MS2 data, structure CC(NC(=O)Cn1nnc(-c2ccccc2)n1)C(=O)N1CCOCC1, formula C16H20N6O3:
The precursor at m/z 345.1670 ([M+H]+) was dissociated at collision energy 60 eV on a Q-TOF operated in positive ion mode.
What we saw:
BIG PEAKS (above 30% of base peak): 104.050 114.092 [C6H12NO+]
MID-SIZE PEAKS (5-30%): 70.029 [C3H4NO+] 70.065 [C4H8N+] 77.039 [C6H5+] 86.060 [C4H8NO+] 88.076 [C4H10NO+] 131.061
CCS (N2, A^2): 186.5
